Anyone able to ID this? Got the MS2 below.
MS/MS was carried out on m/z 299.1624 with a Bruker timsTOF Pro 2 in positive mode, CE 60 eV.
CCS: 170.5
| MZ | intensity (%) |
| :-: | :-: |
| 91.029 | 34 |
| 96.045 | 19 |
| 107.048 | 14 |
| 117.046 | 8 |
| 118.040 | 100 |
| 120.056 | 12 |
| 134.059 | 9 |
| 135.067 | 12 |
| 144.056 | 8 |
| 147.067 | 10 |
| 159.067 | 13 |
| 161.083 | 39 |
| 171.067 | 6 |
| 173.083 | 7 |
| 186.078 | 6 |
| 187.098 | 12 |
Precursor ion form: [M+H]+. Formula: C15H18N6O. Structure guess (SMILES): Cc1cc(CN2CCN(c3ccc(C#N)c(N)n3)CC2)on1.
